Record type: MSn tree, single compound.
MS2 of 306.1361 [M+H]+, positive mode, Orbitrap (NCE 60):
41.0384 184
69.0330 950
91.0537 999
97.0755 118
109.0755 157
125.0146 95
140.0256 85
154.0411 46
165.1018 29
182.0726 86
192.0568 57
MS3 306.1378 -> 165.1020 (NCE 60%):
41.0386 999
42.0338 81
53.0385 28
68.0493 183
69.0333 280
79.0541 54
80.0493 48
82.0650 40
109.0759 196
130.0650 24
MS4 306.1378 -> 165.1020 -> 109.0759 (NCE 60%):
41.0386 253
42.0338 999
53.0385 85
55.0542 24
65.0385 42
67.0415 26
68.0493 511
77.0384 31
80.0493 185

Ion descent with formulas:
C16H21ClN3O+ -(C7H8ClN)-> C9H13N2O+ -(C3H4O)-> C6H9N2+
- What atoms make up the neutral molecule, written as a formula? C16H20ClN3O
- Structural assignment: Cc1cc(C)n(CC(C)C(=O)Nc2cc(Cl)ccc2C)n1
